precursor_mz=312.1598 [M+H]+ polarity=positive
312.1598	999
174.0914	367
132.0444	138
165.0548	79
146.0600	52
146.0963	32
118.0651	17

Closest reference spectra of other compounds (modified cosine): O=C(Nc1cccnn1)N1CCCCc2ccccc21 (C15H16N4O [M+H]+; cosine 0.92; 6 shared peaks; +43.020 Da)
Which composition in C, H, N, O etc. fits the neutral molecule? C19H21NO3
Which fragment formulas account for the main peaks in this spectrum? 174.0914 C11H12NO+, 165.0548 C9H9O3+, 146.0963 C10H12N+, 146.0600 C9H8NO+, 132.0444 C8H6NO+
How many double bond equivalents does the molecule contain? 10
Tentative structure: c12ccccc1CCCCN2C(=O)c1ccc(OC)c(OC)c1
MS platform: Orbitrap ID-X
Which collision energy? NCE 20%
